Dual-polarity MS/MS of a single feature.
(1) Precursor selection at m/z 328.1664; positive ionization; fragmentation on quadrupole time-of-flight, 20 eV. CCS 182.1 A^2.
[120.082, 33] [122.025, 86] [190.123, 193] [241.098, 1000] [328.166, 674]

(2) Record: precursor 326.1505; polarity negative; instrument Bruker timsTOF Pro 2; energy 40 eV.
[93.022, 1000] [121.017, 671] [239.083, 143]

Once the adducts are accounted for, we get 327.1591 from 328.1664 as [M+H]+; 327.1578 from 326.1505 as [M-H]-.
1. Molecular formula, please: C18H21N3O3
2. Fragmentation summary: from the [M-H]- precursor, 239.083 C14H11N2O2-, 121.017 C6H3NO2-, 93.022 C5H3NO-
3. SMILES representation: O=C(NC(CN1CCOCC1)c1ccccc1)c1ccc(O)nc1
4. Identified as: 6-hydroxy-N-[2-(morpholin-4-yl)-1-phenylethyl]pyridine-3-carboxamide
